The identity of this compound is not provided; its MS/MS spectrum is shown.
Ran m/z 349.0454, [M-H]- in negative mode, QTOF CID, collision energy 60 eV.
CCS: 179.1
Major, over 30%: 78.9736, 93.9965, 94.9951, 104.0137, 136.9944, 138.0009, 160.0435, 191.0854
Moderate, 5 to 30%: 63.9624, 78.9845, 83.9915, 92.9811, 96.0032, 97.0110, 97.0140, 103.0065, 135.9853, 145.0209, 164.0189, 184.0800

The [M-H]- assignment implies a neutral mass of 349.0454 + 1.0073 = 350.0527 Da.
Candidates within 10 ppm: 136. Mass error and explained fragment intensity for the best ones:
C10H13F2N6O2PS +0.1 ppm, 100%
C13H19ClN2O3S2 +0.3 ppm, 100%
C12H19N2O4PS2 +0.8 ppm, 100%
C11H15FN4O4S2 +2.3 ppm, 100%
C13H19ClN2O3S2 or C12H19N2O4PS2? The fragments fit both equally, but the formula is C13H19ClN2O3S2 (+0.3 ppm, RDBE 5).
Fragment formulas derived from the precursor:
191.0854 C7H15N2O2S-, loss of C6H3ClOS
160.0435 C6H10NO2S-, loss of C7H8ClNOS
138.0009 C6H4NOS-, loss of C7H14ClNO2S
94.9951 C5H3S-, loss of C8H15ClN2O3S
93.9965 CH4NO2S-, loss of C12H14ClNOS
92.9811 C5HS-, loss of C8H17ClN2O3S
78.9736 HNO2S-, loss of C13H17ClNOS
Solution: 2-(5-chlorothiophen-2-yl)-N-[(2-methanesulfonamidocyclopentyl)methyl]acetamide (C13H19ClN2O3S2), SMILES CS(=O)(=O)NC1CCCC1CNC(=O)Cc1ccc(Cl)s1.
